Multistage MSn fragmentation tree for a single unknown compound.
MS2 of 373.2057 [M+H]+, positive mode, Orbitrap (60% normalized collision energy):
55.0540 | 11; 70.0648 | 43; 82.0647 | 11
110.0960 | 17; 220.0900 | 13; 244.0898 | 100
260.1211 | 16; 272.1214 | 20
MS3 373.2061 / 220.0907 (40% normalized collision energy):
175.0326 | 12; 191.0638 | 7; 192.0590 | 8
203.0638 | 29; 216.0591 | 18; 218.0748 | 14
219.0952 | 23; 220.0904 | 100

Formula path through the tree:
C20H29N4OS+, minus C9H15NO gives C11H14N3S+
Elemental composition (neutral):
C20H28N4OS
Structural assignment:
Cc1nc(NC2CCN(C3CCOCC3)C2)c2c3c(sc2n1)CCCC3
